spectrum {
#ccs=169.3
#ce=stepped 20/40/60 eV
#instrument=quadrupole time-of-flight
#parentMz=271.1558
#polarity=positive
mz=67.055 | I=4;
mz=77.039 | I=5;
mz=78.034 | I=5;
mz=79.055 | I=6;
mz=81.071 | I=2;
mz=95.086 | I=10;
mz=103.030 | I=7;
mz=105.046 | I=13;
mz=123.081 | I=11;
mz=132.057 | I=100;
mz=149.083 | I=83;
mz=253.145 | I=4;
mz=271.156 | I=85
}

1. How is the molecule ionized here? [M+H]+
2. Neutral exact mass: 270.1481
3. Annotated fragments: 149.083 C7H9N4+; 132.057 C7H6N3+; 123.081 C8H11O+; 103.030 C6H3N2+; 95.086 C7H11+; 79.055 C6H7+; 78.034 C5H4N+; 77.039 C6H5+
4. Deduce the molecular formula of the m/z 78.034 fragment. C5H4N+
5. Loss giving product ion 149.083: C8H10O
6. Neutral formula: C15H18N4O
7. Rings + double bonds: 9
8. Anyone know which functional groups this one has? amide; pyridine; imidazole
9. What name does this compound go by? N-({3H-imidazo[4,5-b]pyridin-2-yl}methyl)spiro[2.4]heptane-1-carboxamide
10. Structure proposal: C(=O)(NCc1nc2cccnc2[nH]1)C1CC12CCCC2
